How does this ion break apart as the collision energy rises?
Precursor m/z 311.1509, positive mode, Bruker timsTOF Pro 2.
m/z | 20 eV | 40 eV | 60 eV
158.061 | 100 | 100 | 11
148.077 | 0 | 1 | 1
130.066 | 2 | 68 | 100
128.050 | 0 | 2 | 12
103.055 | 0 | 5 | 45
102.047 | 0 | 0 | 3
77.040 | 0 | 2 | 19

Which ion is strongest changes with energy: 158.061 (C10H8NO+) at the low end, 130.066 (C9H8N+) at the high end.
What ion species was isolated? [M+H]+. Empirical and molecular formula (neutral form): C17H18N4O2. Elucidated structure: Cc1nc(C2(NC(=O)c3cccc4c3ccn4C)CCC2)no1.
